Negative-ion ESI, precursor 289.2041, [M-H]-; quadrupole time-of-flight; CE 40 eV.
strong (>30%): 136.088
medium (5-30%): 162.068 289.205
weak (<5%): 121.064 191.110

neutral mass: 290.2107
formula: C16H26N4O
fragments: 162.068 C8H8N3O-; 136.088 C7H10N3-
smiles: N1(C(C)C(=O)Nc2[nH]nc(C3CC3)c2C)CCCCCC1
name: 2-(azepan-1-yl)-N-(3-cyclopropyl-4-methyl-1H-pyrazol-5-yl)propanamide
